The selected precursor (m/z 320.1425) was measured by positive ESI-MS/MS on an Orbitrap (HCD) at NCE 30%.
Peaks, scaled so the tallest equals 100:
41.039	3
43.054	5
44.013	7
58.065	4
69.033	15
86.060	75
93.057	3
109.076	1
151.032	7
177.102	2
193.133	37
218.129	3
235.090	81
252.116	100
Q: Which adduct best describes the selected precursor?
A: [M+H]+
Q: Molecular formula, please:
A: C16H21N3O2S
Q: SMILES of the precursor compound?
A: CC(C)CC(=O)Nc1ccc(NC(=S)NC(=O)C2CC2)cc1
